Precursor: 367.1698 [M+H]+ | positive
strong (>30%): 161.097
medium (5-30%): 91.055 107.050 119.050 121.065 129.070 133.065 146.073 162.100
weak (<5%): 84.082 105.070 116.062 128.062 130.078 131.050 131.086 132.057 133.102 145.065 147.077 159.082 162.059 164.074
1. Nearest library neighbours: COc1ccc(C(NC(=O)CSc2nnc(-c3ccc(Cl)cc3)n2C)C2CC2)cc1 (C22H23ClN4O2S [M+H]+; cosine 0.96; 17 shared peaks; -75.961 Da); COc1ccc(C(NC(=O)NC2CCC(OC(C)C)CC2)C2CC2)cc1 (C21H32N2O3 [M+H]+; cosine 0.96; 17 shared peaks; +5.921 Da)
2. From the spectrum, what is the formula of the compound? C18H26N2O4S
3. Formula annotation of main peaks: 161.097 C11H13O+, 146.073 C10H10O+, 121.065 C8H9O+, 119.050 C8H7O+, 91.055 C7H7+
4. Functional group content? sulfone; methoxy; urea; benzene ring
5. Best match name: 3-cyclopropyl-1-[cyclopropyl(4-methoxyphenyl)methyl]-3-(2-methanesulfonylethyl)urea
6. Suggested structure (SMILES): COc1ccc(C(NC(=O)N(CCS(C)(=O)=O)C2CC2)C2CC2)cc1
7. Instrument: Bruker timsTOF Pro 2
8. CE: 40 eV
9. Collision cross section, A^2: 185.5
